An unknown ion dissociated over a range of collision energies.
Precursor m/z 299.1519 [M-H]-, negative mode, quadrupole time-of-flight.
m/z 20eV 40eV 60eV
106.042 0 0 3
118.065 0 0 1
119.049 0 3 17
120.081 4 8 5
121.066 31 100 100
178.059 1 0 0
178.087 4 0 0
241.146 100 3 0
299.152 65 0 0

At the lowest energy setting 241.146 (C14H17N4-) is the base peak; at the highest, 121.066 (C8H9O-) is.
FORMULA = C16H20N4O2
NAME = 2-(3,4-dimethylphenoxy)-N-{5H,6H,7H,8H-[1,2,4]triazolo[1,5-a]pyridin-6-yl}acetamide
SMILES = Cc1ccc(OCC(=O)NC2CCc3ncnn3C2)cc1C
